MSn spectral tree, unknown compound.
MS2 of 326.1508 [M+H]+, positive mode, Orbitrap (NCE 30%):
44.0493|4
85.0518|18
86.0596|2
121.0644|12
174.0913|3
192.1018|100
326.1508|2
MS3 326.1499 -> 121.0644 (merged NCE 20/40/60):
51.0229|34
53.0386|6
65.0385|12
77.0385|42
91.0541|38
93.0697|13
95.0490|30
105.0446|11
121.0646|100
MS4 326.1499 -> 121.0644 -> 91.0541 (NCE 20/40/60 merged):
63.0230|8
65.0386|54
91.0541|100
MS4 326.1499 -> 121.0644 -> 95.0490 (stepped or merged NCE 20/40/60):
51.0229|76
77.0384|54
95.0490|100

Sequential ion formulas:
C18H20N3O3+ -(C10H11N3O2)-> C8H9O+ -(CH2O)-> C7H7+
C18H20N3O3+ -(C10H11N3O2)-> C8H9O+ -(C2H2)-> C6H7O+
{"formula": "C18H19N3O3", "smiles": "Cc1ccccc1OCC(=O)NCCn1cc(-c2ccco2)cn1"}
